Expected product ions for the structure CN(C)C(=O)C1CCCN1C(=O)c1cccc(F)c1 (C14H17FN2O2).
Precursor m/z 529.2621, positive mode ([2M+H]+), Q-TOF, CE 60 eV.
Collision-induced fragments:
123.0240 999 C7H4FO+
192.0821 340 C11H11FNO+
73.0466 218
95.0289 50 C6H4F+
84.0793 24 C5H10N+
